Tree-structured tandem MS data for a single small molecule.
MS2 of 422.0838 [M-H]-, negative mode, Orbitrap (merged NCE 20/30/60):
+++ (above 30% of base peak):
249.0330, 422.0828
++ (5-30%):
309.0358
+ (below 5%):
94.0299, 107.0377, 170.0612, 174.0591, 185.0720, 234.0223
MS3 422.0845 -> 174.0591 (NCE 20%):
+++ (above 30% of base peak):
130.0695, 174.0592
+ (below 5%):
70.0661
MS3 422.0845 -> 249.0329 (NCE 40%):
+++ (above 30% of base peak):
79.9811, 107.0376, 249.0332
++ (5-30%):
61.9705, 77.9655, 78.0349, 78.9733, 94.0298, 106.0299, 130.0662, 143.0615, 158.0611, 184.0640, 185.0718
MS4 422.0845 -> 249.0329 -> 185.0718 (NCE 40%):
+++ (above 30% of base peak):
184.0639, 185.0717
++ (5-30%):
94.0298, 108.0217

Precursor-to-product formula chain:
C18H20N3O5S2- -(C11H8N2O3S)-> C7H12NO2S-
C18H20N3O5S2- -(C7H11NO2S)-> C11H9N2O3S-
What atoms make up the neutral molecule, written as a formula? C18H21N3O5S2. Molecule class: Organooxygen compounds / Ethers. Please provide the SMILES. CC1(C)SCCN(S(=O)(=O)c2ccc(Oc3ccncc3)cc2)C1C(=O)NO. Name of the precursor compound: Prinomastat.
